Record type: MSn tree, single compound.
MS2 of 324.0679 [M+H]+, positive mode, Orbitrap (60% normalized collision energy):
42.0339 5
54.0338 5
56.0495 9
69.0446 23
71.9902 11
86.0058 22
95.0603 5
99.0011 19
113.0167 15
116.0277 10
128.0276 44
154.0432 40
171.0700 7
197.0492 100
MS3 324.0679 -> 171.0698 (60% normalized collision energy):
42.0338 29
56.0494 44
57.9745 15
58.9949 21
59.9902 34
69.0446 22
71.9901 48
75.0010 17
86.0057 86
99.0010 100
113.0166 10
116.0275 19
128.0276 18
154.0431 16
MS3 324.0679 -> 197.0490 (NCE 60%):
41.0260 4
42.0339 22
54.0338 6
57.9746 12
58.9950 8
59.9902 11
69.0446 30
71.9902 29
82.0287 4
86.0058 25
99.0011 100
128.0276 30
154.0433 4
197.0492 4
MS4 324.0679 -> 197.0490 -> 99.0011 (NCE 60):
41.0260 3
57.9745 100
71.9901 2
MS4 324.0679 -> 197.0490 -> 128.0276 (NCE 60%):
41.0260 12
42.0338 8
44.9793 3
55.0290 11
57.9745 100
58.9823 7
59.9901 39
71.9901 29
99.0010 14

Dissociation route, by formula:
C13H15ClN5OS+ -(C7H4ClNO)-> C6H11N4S+
C13H15ClN5OS+ -(C6H6ClN)-> C7H9N4OS+ -(C4H6N2O)-> C3H3N2S+
C13H15ClN5OS+ -(C6H6ClN)-> C7H9N4OS+ -(C3H3NO)-> C4H6N3S+
Molecular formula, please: C13H14ClN5OS. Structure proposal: Cc1nnc(N2CC(NC(=O)Nc3cccc(Cl)c3)C2)s1. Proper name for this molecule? 1-(3-Chlorophenyl)-3-[1-(5-methyl-1,3,4-thiadiazol-2-yl)azetidin-3-yl]urea.
